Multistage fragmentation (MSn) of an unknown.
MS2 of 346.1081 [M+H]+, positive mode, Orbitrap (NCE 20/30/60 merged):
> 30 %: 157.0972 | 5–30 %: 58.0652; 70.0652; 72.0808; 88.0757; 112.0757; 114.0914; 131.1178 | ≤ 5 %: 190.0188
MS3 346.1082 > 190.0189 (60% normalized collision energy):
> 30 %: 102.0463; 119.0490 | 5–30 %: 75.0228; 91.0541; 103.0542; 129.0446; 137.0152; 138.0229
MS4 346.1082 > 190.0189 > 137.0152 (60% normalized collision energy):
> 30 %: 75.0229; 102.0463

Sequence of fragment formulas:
C15H22Cl2N3O2+ -(C7H12N2O2)-> C8H10Cl2N+ -(ClH4N)-> C8H6Cl+
1. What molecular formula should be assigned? C15H21Cl2N3O2
2. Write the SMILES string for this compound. CN1CCOC(CNC(=O)NCCc2cc(Cl)cc(Cl)c2)C1
